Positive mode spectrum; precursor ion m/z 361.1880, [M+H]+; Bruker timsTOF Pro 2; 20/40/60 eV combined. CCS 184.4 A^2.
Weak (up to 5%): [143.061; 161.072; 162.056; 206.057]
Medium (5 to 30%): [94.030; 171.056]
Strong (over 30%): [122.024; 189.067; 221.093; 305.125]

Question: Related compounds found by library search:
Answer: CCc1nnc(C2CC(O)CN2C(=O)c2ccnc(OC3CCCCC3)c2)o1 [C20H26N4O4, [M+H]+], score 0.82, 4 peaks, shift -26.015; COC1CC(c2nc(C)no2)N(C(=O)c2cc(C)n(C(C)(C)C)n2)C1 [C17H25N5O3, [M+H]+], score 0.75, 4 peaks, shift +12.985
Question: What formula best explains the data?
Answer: C18H24N4O4
Question: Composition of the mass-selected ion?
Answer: C18H25N4O4+
Question: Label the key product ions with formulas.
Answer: 305.125 C14H17N4O4+, 189.067 C10H9N2O2+, 122.024 C6H4NO2+
Question: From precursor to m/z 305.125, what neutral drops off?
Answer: C4H8
Question: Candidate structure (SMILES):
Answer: CCC(C)Oc1cc(C(=O)N2CC(OC)CC2c2nnc(C)o2)ccn1
